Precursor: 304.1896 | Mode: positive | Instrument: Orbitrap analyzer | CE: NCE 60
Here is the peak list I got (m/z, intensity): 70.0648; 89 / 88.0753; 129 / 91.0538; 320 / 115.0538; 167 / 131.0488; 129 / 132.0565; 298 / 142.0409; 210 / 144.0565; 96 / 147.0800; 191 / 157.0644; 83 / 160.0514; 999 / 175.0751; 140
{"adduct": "[M+H]+", "neutral_mass": "303.1834", "formula": "C18H25NO3", "precursor_ion": "C18H26NO3+", "groups": "amide, methoxy, benzene ring", "smiles": "COc1ccc(C2CC2C(=O)N2CCC(C)OC(C)C2)cc1"}
